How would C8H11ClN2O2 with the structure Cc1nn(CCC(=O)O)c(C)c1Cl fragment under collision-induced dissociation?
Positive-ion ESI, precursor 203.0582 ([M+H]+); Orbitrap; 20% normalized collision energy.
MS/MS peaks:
    [131.037,100] <C5H8ClN2+>
    [185.048,73] <C8H10ClN2O+>
    [203.058,70] <C8H12ClN2O2+>
    [55.018,22] <C3H3O+>
    [73.028,8] <C3H5O2+>
    [143.037,3] <C6H8ClN2+>
